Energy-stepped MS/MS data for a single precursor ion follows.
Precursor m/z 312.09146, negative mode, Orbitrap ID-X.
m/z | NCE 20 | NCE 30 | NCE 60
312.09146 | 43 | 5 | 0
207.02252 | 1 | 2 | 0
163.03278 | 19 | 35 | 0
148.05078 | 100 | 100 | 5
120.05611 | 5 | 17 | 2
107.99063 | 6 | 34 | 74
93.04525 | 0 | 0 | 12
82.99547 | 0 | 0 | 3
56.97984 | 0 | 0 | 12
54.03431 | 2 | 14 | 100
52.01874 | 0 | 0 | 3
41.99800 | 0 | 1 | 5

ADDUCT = [M-H]-
FRAGMENTS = 163.03278 C8H7N2S-; 148.05078 C7H6N3O-; 120.05611 C6H6N3-; 93.04525 C5H5N2-
FORMULA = C15H15N5OS
SMILES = Cc1cc(CNC(=O)c2cc(-c3cccs3)nn2C)ncn1
